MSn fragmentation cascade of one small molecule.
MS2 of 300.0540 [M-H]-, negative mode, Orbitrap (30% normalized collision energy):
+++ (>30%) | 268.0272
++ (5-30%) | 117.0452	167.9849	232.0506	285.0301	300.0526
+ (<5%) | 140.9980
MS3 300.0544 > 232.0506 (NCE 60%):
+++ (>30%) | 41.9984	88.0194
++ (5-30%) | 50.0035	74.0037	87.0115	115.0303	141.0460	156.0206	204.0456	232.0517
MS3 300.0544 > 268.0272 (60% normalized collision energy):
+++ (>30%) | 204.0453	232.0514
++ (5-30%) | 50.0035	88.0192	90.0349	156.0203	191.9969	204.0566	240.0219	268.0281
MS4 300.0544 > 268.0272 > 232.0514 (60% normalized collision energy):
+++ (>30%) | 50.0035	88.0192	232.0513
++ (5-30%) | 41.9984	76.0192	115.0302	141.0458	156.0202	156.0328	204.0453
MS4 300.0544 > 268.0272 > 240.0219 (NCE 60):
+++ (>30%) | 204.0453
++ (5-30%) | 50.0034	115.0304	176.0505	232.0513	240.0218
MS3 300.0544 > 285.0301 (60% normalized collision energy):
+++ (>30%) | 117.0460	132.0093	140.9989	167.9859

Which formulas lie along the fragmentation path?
C15H11ClN3O2- -(CH5ClO)-> C14H6N3O-
C15H11ClN3O2- -(CH4O)-> C14H7ClN3O- -(ClH)-> C14H6N3O-
C15H11ClN3O2- -(CH4O)-> C14H7ClN3O- -(N2)-> C14H7ClNO-
C15H11ClN3O2- -(CH3)-> C14H8ClN3O2-
formula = C15H12ClN3O2
smiles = COc1ccc(Cl)cc1NC(=O)c1n[nH]c2ccccc12
name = N-(5-chloro-2-methoxyphenyl)-1H-indazole-3-carboxamide
